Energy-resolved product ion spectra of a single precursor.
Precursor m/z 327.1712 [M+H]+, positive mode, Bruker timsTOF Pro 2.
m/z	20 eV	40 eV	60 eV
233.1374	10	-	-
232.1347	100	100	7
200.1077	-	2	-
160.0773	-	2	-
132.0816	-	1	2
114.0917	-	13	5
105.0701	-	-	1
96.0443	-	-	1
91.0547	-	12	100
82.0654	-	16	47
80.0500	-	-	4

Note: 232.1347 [C14H18NO2+] is the top peak at low CE, replaced by 91.0547 [C7H7+] once the energy is high.
Suggest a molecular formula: C19H22N2O3
Assigned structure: COC1CC(COc2cccnc2)N(C(=O)Cc2ccccc2)C1
